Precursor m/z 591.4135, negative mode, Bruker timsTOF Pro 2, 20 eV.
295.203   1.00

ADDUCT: [2M-H]-
FORMULA: C16H28N2O3
PRECURSOR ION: C32H55N4O6-
